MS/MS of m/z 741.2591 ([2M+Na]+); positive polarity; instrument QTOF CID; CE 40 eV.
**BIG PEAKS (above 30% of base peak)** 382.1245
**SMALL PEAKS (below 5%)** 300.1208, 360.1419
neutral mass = 359.1344
formula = C17H20F3NO4
precursor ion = C34H40F6N2NaO8+
smiles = C(Oc1ccccc1C(F)(F)F)C(=O)NC1(C(=O)OC)CCCCC1
